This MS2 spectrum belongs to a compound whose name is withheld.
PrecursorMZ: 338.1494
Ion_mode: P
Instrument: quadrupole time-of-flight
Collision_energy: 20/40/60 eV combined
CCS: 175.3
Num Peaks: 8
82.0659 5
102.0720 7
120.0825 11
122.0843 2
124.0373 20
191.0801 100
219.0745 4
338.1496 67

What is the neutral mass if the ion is [M+H]+? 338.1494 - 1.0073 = 337.1421 Da.
Formula: C14H19F4N3O2, +2.3 ppm, RDBE 5 (one of 50 candidates at 10 ppm).
Major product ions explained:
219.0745 C9H10F3N2O+, loss of C5H10FNO
120.0825 C5H11FNO+, loss of C9H9F3N2O
102.0720 C5H9FN+, loss of C9H11F3N2O2
82.0659 C5H8N+, loss of C9H12F4N2O2
Proposed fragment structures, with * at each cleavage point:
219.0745 *C(=O)Cc1c(C)nn(CC(F)(F)F)c1C
120.0825 *N1CC(F)CC1CO
102.0720 *CC1CC(F)CN1*
Structure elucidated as Cc1nn(CC(F)(F)F)c(C)c1CC(=O)N1CC(F)CC1CO; its formula is C14H19F4N3O2.
